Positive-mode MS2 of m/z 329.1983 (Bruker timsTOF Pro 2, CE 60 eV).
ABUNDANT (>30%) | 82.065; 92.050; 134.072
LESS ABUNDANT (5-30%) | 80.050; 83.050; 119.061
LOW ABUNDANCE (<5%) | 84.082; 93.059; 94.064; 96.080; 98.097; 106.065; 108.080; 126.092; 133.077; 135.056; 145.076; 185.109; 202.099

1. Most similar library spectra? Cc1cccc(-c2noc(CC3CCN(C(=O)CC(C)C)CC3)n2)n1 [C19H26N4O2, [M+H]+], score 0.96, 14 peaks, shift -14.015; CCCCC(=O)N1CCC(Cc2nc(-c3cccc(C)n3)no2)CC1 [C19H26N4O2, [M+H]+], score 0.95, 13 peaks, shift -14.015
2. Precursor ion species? [M+H]+
3. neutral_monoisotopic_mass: 328.1899
4. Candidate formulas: C11H24N10S (+1.3 ppm), C18H24N4O2 (+3.3 ppm), C18H32OS2 (+4.8 ppm); 27 CHNOPSFCl formulas within 10 ppm
5. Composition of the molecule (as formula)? C18H24N4O2
6. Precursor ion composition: C18H25N4O2+
7. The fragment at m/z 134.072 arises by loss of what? C11H17NO2
8. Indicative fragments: 84.082 = tetrahydropyridinium (piperidine type)
9. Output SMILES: Cc1cccc(-c2noc(CC3CCN(C(=O)C(C)C)CC3)n2)n1
